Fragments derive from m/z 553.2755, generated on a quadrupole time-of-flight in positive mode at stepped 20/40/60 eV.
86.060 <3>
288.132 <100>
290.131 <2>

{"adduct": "[2M+Na]+", "formula": "C13H19N3O3", "fragments": "288.132 C13H19N3NaO3+", "smiles": "CC(C)c1nc(C2COCCN2C(=O)C2CC2)no1"}
